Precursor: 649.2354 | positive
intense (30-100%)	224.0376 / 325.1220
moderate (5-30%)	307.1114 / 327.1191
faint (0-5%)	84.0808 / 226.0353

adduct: [2M+H]+
formula: C15H20N2O4S
precursor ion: C30H41N4O8S2+
fragments: 307.1114 C15H19N2O3S+, 224.0376 C10H10NO3S+, 84.0808 C5H10N+
diagnostic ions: 84.0808 = tetrahydropyridinium (piperidine type)
smiles: C1CCS(=O)(=O)N1c1cccc(C(=O)N2CCCC(O)C2)c1
instrument: Bruker timsTOF Pro 2
collision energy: 20/40/60 eV combined
ccs: 235.3
